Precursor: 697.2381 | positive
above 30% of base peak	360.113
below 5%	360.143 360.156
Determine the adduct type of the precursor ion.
[2M+Na]+
What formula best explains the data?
C16H17F2N3O3
Formula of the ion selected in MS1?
C32H34F4N6NaO6+
IHD?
9
MS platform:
Bruker timsTOF Pro 2
Energy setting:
20 eV
Collision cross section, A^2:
246.8
